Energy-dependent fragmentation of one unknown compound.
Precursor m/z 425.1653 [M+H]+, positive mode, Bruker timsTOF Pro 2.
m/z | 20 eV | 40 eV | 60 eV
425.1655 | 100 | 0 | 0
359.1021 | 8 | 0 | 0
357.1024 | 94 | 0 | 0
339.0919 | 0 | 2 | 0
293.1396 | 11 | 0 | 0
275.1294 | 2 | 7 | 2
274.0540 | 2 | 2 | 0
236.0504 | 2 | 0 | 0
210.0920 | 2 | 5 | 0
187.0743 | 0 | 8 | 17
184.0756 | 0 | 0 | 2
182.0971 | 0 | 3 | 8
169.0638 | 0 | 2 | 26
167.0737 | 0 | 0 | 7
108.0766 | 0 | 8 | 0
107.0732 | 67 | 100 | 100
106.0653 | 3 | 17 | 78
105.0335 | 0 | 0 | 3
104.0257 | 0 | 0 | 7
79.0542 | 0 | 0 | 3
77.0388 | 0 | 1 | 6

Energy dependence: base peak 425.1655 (C22H25N4O3S+) at low CE -> 107.0732 (C7H9N+) at high CE.
Q: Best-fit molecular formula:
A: C22H24N4O3S
Q: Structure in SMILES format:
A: CN(c1ccccc1)S(=O)(=O)c1cccc(C(=O)Nc2ccnn2C2CCCC2)c1
